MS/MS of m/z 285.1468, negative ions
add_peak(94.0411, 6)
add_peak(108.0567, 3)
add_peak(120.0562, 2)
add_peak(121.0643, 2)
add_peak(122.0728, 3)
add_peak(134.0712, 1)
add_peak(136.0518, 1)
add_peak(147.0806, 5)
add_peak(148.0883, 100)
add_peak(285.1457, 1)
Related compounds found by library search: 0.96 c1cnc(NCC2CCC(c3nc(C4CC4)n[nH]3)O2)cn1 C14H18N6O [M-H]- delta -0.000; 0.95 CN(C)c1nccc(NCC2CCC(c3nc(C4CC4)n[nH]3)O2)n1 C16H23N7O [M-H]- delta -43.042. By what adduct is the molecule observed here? [M-H]-. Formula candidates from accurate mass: C14H18N6O (-0.5 ppm), C14H26N2S2 (+1.2 ppm), C13H23ClN4O (-6.9 ppm); 18 CHNOPSFCl formulas within 10 ppm. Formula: C14H18N6O. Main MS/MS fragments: 148.0883 C8H10N3-, 122.0728 C6H8N3-, 94.0411 C4H4N3-. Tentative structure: c1cnc(NCC2CCC(c3nc(C4CC4)n[nH]3)O2)nc1. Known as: N-{[(2R,5S)-5-(3-cyclopropyl-1H-1,2,4-triazol-5-yl)oxolan-2-yl]methyl}pyrimidin-2-amine. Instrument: Bruker timsTOF Pro 2. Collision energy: 40 eV. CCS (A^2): 171.2.
